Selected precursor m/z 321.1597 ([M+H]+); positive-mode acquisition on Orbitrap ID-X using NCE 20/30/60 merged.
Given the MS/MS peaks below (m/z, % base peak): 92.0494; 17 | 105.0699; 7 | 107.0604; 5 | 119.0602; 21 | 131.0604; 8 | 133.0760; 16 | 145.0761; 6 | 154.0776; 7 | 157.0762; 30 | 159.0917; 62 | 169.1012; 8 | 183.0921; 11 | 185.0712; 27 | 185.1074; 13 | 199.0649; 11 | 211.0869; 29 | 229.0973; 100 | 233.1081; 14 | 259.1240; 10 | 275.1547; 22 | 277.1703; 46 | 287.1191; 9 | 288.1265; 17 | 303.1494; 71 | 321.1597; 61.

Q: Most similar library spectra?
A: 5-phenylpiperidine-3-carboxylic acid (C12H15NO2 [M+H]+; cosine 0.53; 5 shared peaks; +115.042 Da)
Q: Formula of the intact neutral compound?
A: C20H20N2O2
Q: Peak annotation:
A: 303.1494 C20H19N2O+, 277.1703 C19H21N2+, 229.0973 C13H13N2O2+, 159.0917 C10H11N2+, 157.0762 C10H9N2+
Q: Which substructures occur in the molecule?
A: lactone, aniline nitrogen, benzene ring
Q: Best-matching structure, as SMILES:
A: Cc1ccc(C2Nc3ccccc3NC3=C2C(=O)OC(C)C3)cc1
